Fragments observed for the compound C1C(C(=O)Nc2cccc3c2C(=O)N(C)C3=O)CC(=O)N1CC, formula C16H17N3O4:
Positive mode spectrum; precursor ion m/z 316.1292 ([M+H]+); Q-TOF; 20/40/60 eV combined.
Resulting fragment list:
[84.0446, 66] "C4H6NO+"; [84.0809, 4] "C5H10N+"; [112.0393, 5] "C5H6NO2+"; [112.0759, 100] "C6H10NO+"; [140.0709, 35] "C7H10NO2+";
[177.0659, 23] "C9H9N2O2+"; [259.0714, 11] "C13H11N2O4+"; [316.1292, 46] "C16H18N3O4+"
Ion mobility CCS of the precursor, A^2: 177.4
